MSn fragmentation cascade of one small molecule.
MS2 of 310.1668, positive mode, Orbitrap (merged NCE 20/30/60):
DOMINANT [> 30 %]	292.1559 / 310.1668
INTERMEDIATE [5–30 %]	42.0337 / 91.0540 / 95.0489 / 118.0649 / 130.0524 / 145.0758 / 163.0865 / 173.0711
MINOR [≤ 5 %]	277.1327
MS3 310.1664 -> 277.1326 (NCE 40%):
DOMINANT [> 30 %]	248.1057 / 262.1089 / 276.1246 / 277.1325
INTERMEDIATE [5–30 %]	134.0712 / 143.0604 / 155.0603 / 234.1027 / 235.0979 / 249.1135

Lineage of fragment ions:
C17H20N5O+ -(CH5O)-> C16H15N5+
{"adduct": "[M+H]+", "formula": "C17H19N5O", "smiles": "Cc1c(NC(=O)c2cc(C#N)cc(N(C)C)c2)n[nH]c1C1CC1"}
